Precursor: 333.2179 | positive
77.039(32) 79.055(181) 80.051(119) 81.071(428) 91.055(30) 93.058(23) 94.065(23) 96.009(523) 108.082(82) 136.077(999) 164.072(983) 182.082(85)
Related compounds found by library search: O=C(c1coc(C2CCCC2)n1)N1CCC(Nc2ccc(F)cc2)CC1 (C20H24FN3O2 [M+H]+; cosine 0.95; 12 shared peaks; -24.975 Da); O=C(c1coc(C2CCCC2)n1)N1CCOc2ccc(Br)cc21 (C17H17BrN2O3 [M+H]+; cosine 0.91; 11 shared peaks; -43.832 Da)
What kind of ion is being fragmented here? [M+H]+
Neutral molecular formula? C19H28N2O3
Inferred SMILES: O=C(c1coc(C2CCCC2)n1)N1CCC(OC2CCCC2)CC1
Instrument: Bruker timsTOF Pro 2
Which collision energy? 60 eV
CCS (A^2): 189.1
